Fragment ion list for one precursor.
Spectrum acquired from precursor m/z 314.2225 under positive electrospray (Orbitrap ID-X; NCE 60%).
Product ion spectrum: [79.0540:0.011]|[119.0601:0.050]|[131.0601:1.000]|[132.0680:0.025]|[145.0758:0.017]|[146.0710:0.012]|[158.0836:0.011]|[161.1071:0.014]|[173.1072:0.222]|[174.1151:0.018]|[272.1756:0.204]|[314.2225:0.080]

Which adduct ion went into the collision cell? [M+H]+. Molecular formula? C19H27N3O. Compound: 3-CYCLOPENTYL-N-[(1-PROPYL-1H-1,3-BENZODIAZOL-5-YL)METHYL]PROPANAMIDE. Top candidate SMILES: CCCn1cnc2cc(CNC(=O)CCC3CCCC3)ccc21.
